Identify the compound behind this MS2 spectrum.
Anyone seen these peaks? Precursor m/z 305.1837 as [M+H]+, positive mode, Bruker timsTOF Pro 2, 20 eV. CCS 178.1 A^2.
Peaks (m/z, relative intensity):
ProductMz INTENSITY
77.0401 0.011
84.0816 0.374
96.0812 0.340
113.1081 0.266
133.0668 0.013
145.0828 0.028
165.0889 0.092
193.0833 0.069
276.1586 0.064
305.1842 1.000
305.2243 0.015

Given [M+H]+, one obtains M = 305.1837 - 1.0073 = 304.1764 Da.
Formula: C15H23F3N2O, +0.6 ppm, RDBE 4 (one of 15 candidates at 10 ppm).
Explaining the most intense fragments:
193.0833 C9H12F3O+, loss of C6H12N2
165.0889 C8H12F3+, loss of C7H12N2O
113.1081 C6H13N2+, loss of C9H11F3O
96.0812 C6H10N+, loss of C9H14F3NO
84.0816 C5H10N+, loss of C10H14F3NO
Cleavage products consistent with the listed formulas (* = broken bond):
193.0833 *C(=O)CC1CCC(C(F)(F)F)CC1
165.0889 *CC1CCC(C(F)(F)F)CC1
113.1081 *NC1CC2(C1)CC2N
96.0812 *C1CC2(C1)CC2N
These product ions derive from NC1CC12CC(NC(=O)CC1CCC(C(F)(F)F)CC1)C2, molecular formula C15H23F3N2O.
